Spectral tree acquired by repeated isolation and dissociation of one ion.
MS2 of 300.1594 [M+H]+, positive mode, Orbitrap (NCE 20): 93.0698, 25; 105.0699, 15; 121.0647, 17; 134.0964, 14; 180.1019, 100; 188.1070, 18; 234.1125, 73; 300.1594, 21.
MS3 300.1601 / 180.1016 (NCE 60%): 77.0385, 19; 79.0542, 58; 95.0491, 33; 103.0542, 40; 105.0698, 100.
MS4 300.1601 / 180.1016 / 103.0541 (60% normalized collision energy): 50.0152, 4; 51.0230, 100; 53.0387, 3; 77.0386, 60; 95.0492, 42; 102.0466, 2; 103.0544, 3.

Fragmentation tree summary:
C18H22NO3+, minus C8H8O gives C10H14NO2+, minus C2H7NO2 gives C8H7+
1. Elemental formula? C18H21NO3
2. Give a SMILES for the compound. O=C(O)CN(CCc1ccccc1)C(=O)C1CC2C=CC1C2
3. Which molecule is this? 2-(1-{bicyclo[2.2.1]hept-5-en-2-yl}-N-(2-phenylethyl)formamido)acetic acid
